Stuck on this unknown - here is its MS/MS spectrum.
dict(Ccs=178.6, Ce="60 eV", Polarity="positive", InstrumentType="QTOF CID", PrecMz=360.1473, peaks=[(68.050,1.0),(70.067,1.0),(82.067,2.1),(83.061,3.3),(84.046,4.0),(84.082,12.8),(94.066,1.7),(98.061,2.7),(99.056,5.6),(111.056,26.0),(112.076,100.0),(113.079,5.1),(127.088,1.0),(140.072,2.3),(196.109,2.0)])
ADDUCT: [M+H]+
FORMULA: C17H18FN5O3
SMILES: Cc1nnc(C2CN(Cc3nc(-c4ccc(F)cc4)no3)CC(C)O2)o1
